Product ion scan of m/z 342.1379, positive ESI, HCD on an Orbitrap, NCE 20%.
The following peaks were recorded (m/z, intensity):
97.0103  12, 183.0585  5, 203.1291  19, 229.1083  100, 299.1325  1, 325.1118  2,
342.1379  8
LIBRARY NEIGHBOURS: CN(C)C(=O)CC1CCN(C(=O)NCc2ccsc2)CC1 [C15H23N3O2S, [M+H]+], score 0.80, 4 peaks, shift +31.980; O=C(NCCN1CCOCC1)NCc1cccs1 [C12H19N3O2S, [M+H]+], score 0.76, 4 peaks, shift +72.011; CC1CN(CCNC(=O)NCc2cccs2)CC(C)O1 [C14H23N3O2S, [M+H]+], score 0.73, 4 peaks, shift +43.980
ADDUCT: [M+H]+
FORMULA: C17H19N5OS
FRAGMENTS: 229.1083 C12H13N4O+; 203.1291 C11H15N4+; 183.0585 C8H11N2OS+; 97.0103 C5H5S+
SMILES: Cc1cc(-c2cccnc2)nn1CCNC(=O)NCc1cccs1
